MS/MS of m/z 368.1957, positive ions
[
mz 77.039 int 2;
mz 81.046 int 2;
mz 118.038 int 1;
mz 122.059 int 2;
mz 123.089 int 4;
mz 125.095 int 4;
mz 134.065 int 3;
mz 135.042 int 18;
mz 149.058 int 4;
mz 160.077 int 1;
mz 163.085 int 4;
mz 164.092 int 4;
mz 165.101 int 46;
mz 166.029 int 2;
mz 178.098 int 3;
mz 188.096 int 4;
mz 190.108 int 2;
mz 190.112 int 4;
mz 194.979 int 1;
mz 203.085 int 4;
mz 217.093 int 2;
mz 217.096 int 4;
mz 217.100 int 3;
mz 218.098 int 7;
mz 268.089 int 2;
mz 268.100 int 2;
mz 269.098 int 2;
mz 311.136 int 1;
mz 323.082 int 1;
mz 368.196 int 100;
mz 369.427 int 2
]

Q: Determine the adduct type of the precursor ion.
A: [M+Na]+
Q: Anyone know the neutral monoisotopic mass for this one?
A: 345.2052
Q: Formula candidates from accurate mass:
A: C9H28FN9O2S (-1.7 ppm), C11H29ClFN7O2 (+2.8 ppm), C13H29F2N3O5 (-3.0 ppm), C19H27N3O3 (+3.6 ppm), C16H28F5NO (-7.6 ppm); 26 CHNOPSFCl formulas within 10 ppm
Q: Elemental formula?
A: C19H27N3O3
Q: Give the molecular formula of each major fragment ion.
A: 188.096 C11H12N2O+; 165.101 C7H14N2NaO+; 164.092 C7H13N2NaO+; 135.042 C6H8NaO2+; 123.089 C5H12N2Na+
Q: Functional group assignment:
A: amide; urea; benzene ring; piperidine
Q: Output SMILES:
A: NC(=O)CC1CCN(C(=O)NC2CCCC2Oc2ccccc2)CC1
Q: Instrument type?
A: Bruker timsTOF Pro 2
Q: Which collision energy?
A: 40 eV
Q: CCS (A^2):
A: 180.5
